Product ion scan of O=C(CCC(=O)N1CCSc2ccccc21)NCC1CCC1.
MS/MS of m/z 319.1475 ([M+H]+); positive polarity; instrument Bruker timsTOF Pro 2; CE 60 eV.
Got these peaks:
72.045 68
82.029 33
100.040 56
117.058 31
124.022 50
136.022 75
150.001 100
150.039 21
Collision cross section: 180.6
